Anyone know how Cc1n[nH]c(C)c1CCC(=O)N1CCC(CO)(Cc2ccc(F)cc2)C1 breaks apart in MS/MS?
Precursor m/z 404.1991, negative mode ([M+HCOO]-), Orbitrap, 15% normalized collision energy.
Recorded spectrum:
+++ [over 30%]: 44.9977 / 358.1935 [C20H25FN3O2-]. ++ [5 to 30%]: 61.9878.
